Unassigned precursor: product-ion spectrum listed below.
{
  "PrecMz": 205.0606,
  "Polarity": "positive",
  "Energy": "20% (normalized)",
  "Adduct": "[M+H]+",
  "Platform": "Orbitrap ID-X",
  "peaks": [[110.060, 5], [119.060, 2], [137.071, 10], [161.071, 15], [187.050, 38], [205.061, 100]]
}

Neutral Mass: 204.0535
Precursor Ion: C10H9N2O3+
Fragments: 187.050 C10H7N2O2+, 161.071 C9H9N2O+
Neutral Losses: H2O (water) to 187.050; CO2 (carbon dioxide) to 161.071
Formula: C10H8N2O3
Rdbe: 8
Groups: carboxylic acid; pyridine; pyrimidine
Name: 9-METHYL-4-OXO-4H-PYRIDO[1,2-A]PYRIMIDINE-3-CARBOXYLIC ACID
Smiles: Cc1cccn2c(=O)c(C(=O)O)cnc12
